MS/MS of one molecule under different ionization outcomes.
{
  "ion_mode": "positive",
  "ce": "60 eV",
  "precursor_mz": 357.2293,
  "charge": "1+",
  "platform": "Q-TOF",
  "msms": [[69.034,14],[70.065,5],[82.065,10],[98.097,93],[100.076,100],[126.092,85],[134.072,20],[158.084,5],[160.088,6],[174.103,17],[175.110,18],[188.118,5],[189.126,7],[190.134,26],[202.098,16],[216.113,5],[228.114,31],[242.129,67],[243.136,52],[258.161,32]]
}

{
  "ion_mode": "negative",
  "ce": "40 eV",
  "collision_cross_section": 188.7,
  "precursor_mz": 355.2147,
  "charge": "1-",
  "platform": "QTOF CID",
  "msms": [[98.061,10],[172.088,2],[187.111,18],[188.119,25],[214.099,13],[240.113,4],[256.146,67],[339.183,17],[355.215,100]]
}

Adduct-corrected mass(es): 356.2220 from 357.2293 as [M+H]+, 356.2220 from 355.2147 as [M-H]-.
FORMULA: C20H28N4O2
FRAGMENTS: from the [M+H]+ precursor, 258.161 C15H20N3O+; 242.129 C14H16N3O+; 126.092 C7H12NO+; 100.076 C5H10NO+; 98.097 C6H12N+
NAME: N-(2-tert-butyl-1H-1,3-benzodiazol-5-yl)-3-(2-oxopiperidin-1-yl)butanamide
SMILES: CC(CC(=O)Nc1ccc2[nH]c(C(C)(C)C)nc2c1)N1CCCCC1=O
